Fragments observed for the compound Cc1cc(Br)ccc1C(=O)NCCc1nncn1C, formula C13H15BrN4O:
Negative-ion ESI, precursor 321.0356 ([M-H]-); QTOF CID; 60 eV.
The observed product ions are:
<peaks>
96.0568 0.18 [C4H6N3-]
81.0333 1.00
78.9192 0.33 [Br-]
</peaks>
Collision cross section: 168.9
